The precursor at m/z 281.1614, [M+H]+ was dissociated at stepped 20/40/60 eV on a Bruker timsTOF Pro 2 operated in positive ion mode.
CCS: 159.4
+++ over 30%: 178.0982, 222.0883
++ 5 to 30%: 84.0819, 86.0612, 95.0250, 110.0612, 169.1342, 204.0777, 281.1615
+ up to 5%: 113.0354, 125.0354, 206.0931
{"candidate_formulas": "C10H21FN4O4 (-2.0 ppm), C13H20N4O3 (+2.1 ppm), C12H25ClN2O3 (-4.5 ppm), C11H17FN8 (-6.8 ppm), C12H24O7 (+6.9 ppm); 12 CHNOPSFCl formulas within 10 ppm", "formula": "C13H20N4O3", "fragments": "222.0883 C10H12N3O3+; 204.0777 C10H10N3O2+; 178.0982 C9H12N3O+; 169.1342 C9H17N2O+; 110.0612 C6H8NO+; 95.0250 C4H3N2O+; 86.0612 C4H8NO+; 84.0819 C5H10N+", "smiles": "CCN(C)C(=O)N1CCC(n2ccc(C(=O)O)n2)CC1"}
